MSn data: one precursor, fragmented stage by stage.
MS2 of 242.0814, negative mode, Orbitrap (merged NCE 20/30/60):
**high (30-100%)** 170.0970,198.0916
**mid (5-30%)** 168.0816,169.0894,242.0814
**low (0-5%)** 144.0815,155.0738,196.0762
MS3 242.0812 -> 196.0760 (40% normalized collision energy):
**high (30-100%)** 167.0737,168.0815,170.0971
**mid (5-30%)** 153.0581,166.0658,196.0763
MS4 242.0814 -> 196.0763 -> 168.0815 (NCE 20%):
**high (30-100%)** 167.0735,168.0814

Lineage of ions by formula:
C14H12NO3- -(CH2O2)-> C13H10NO- -(CO)-> C12H10N-
Q: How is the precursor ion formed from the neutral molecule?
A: [M-H]-
Q: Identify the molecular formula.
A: C14H13NO3
Q: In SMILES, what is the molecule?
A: c1(C)cc(-n2cc(C(=O)O)ccc2=O)ccc1C
